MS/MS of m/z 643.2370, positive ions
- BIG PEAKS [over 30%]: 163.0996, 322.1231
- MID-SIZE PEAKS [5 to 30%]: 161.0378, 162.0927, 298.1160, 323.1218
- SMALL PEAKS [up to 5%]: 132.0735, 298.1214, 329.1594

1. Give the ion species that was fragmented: [2M+H]+
2. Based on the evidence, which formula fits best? C15H19N3O3S
3. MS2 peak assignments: 162.0927 C10H12NO+, 161.0378 C5H9N2O2S+
4. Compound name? 4-[(3,5-dimethyl-1H-pyrazol-4-yl)sulfonyl]-2,7-dimethyl-3,4-dihydro-2H-1,4-benzoxazine
5. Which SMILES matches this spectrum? c1(C)[nH]nc(C)c1S(=O)(=O)N1CC(C)Oc2cc(C)ccc21
6. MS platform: Bruker timsTOF Pro 2
7. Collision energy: 40 eV
8. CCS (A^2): 242.3
